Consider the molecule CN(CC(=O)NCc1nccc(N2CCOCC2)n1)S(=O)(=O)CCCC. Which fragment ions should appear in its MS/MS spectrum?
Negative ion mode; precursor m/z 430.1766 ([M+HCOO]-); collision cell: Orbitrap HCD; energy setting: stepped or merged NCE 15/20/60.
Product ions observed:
44.9976;100, 121.0317;8, 63.9617;8, 384.1685;7
